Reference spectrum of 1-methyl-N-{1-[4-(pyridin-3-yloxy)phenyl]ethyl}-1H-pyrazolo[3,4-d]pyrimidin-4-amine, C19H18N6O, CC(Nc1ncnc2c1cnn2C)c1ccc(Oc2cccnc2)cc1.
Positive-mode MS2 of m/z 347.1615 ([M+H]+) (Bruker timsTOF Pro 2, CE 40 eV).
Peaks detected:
S (above 30% of base peak): [198.092 [C13H12NO+]]
M (5-30%): [183.069,104.062 [C8H8+],150.079 [C6H8N5+]]
W (below 5%): [170.097 [C12H12N+]]
CCS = 189.1
